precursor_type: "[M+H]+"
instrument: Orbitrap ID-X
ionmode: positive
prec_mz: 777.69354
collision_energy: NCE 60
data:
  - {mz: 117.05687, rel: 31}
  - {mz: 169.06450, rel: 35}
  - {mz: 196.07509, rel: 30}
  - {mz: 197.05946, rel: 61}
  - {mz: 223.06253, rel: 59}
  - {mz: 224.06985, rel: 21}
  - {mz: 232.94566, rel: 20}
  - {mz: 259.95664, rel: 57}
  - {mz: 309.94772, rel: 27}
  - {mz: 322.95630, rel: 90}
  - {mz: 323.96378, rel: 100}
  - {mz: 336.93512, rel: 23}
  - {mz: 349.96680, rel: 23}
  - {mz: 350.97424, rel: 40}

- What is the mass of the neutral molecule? 776.6867
- Based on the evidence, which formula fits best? C15H11I4NO4
- Superclass/class: Amino acids, peptides, and analogues
- Which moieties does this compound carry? carboxylic acid, phenol, primary amine, benzene ring
- Please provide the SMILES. NC(Cc1cc(I)c(Oc2cc(I)c(O)c(I)c2)c(I)c1)C(=O)O
- Name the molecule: D-Thyroxine
- Which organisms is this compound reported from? Homo sapiens
